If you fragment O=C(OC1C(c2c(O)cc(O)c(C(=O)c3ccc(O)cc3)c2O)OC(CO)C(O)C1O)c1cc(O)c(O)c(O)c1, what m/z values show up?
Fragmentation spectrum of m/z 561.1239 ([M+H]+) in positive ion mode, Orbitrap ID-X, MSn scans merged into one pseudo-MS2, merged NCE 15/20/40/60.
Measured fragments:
65.0386 Th / 24,
121.0284 Th / 76,
153.0183 Th / 97,
177.0185 Th / 46,
195.0291 Th / 38,
271.0604 Th / 100,
289.0713 Th / 26,
315.0717 Th / 59
